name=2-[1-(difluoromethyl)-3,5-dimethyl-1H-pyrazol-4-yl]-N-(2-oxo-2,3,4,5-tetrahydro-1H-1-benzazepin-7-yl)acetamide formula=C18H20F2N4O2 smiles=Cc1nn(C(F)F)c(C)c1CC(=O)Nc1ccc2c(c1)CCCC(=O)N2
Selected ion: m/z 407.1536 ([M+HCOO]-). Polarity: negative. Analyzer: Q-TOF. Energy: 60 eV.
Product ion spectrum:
159.0564 = 100
201.0669 = 50
175.0874 = 30
119.0620 = 29
109.0772 = 25
139.0678 = 19
78.0345 = 6
183.0565 = 3
Ion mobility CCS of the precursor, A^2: 278.4
